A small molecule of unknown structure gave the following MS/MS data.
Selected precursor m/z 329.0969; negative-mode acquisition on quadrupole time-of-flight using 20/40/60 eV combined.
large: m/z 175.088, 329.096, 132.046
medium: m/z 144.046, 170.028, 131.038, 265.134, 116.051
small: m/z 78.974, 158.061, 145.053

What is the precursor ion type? [M-H]-. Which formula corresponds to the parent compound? C17H18N2O3S. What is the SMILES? O=C1Cc2ccccc2N1CCNS(=O)(=O)Cc1ccccc1.
